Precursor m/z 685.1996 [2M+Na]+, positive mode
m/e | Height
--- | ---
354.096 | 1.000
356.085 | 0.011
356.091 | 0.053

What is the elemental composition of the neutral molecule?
C15H19F2NO3S
Any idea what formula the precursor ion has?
C30H38F4N2NaO6S2+
Anyone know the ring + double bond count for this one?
6
Which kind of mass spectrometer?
Bruker timsTOF Pro 2
Collision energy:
40 eV
Collision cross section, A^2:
255.2
